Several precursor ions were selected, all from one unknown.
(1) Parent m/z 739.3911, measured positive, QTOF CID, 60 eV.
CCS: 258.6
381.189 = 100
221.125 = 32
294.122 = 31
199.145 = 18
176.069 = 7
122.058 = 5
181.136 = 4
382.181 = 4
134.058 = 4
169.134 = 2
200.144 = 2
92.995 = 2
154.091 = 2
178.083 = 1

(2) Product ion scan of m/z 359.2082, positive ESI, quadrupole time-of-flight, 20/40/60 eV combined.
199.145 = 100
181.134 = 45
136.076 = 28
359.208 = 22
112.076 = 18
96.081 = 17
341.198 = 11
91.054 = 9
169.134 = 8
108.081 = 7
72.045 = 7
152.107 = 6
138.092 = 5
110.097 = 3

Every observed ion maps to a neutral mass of 358.2009 from 739.3911 as [2M+Na]+, 358.2009 from 359.2082 as [M+H]+.
Neutral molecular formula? C19H26N4O3
Key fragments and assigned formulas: from the [2M+Na]+ precursor, 381.189 C19H26N4NaO3+, 294.122 C15H17N3NaO2+, 176.069 C8H11NNaO2+, 134.058 C6H9NNaO+, 122.058 C5H9NNaO+
SMILES: CN(C)C(=O)CC1(O)CCCN(Cc2nc(Cc3ccccc3)no2)C1
Which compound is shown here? 2-{1-[(3-benzyl-1,2,4-oxadiazol-5-yl)methyl]-3-hydroxypiperidin-3-yl}-N,N-dimethylacetamide
